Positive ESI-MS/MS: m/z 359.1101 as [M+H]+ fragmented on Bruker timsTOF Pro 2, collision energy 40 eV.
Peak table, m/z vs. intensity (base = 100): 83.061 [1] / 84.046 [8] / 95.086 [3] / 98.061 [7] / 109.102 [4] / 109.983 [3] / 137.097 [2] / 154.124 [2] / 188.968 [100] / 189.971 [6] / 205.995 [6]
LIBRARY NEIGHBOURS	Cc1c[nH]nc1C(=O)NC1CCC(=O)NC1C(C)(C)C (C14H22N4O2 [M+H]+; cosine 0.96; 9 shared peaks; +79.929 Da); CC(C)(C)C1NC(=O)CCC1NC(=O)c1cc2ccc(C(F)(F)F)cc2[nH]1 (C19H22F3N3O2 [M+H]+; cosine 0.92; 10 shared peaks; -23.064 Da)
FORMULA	C15H22N2O4S2
SMILES	CC(C)(C)C1NC(=O)CCC1NC(=O)c1cc(S(C)(=O)=O)cs1
